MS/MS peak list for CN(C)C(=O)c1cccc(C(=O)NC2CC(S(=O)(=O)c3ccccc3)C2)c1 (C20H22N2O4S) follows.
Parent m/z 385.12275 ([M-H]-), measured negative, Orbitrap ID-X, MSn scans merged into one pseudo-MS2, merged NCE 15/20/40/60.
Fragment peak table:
63.96230:874[O2S-] 93.03444:120 95.01383:62 107.01393:32 123.00861:134 141.00123:999[C6H5O2S-] 317.05983:277 385.12243:97[C20H21N2O4S-]
